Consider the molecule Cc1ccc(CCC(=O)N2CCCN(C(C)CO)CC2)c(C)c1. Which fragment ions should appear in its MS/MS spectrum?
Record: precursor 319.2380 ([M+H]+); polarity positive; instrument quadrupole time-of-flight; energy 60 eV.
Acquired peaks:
  77.039,"2.9" "C6H5+"
  84.081,"2.3" "C5H10N+"
  88.076,"2.1" "C4H10NO+"
  91.055,"20.5" "C7H7+"
  93.071,"2.1" "C7H9+"
  101.108,"2.8" "C5H13N2+"
  102.092,"3.5" "C5H12NO+"
  103.055,"5.3" "C8H7+"
  104.062,"4.6" "C8H8+"
  105.071,"2.9" "C8H9+"
  115.055,"3.9" "C9H7+"
  117.071,"7.9" "C9H9+"
  119.086,"100.0" "C9H11+"
  131.086,"2.1" "C10H11+"
  133.102,"4.9" "C10H13+"
  159.150,"2.3" "C8H19N2O+"
